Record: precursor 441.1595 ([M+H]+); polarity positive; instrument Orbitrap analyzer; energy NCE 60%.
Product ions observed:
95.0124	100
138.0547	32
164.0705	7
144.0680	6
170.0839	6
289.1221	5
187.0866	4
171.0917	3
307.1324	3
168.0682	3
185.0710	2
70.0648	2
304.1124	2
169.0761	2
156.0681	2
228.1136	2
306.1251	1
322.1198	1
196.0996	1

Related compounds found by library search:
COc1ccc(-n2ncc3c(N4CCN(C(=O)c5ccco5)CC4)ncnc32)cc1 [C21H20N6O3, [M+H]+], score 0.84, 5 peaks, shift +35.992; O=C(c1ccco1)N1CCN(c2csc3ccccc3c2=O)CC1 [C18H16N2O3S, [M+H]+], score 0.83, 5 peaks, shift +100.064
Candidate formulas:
C15H24N10O2S2 (-0.7 ppm), C22H24N4O4S (+0.9 ppm), C17H19F3N8O3 (-2.3 ppm), C14H29Cl2F3N6S (+4.2 ppm); 129 CHNOPSFCl formulas within 5 ppm
Provide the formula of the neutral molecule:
C22H24N4O4S
Give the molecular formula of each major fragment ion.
164.0705 C9H10NO2+; 138.0547 C7H8NO2+; 95.0124 C5H3O2+
Structure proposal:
O=C(c1ccco1)N1CCN(c2ccc3cc(S(=O)(=O)N4CCCC4)ccc3n2)CC1
Assigned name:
2-[4-(FURAN-2-CARBONYL)PIPERAZIN-1-YL]-6-(PYRROLIDINE-1-SULFONYL)QUINOLINE
